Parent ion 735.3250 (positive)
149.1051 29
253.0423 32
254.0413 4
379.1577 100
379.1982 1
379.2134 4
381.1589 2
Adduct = [2M+Na]+
Formula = C19H24N4OS
Fragments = 253.0423 C14H9N2OS+, 149.1051 C7H14N2Na+
Smiles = Cc1cccc(Cc2cnc(NC(=O)N3CCN(C4CC4)CC3)s2)c1
Instrument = Bruker timsTOF Pro 2
Collision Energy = 40 eV
Ccs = 281.9
